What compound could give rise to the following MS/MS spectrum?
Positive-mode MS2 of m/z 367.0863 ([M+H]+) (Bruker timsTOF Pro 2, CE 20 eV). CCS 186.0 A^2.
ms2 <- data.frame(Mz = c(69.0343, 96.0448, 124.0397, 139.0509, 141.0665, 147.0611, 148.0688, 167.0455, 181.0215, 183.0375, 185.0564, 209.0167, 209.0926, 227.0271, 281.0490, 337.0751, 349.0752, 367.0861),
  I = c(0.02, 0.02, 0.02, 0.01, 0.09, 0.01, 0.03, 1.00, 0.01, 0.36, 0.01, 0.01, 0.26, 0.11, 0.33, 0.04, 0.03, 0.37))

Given [M+H]+, one obtains M = 367.0863 - 1.0073 = 366.0790 Da.
Elemental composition C17H16ClFN2O4 (+2.1 ppm, RDBE 10), picked from 150 formulas within 10 ppm.
Diagnostic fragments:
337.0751 C16H15ClFN2O3+, loss of formaldehyde (CH2O)
281.0490 C13H11ClFN2O2+, loss of C4H6O2
227.0271 C11H9ClFO2+, loss of C6H8N2O2
209.0926 C10H13N2O3+, loss of C7H4ClFO
183.0375 C10H9ClF+, loss of C7H8N2O4
167.0455 C7H7N2O3+, loss of C10H10ClFO
Cleavage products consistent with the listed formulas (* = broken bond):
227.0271 *C(=O)C1CCOC1c1ccc(Cl)c(F)c1
209.0926 *CCC(*)C(=O)N1CC2C(=O)NC(=O)C2C1
167.0455 *C(=O)N1CC2C(=O)NC(=O)C2C1
Conclusion: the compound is O=C1NC(=O)C2CN(C(=O)C3CCOC3c3ccc(Cl)c(F)c3)CC12, formula C17H16ClFN2O4.
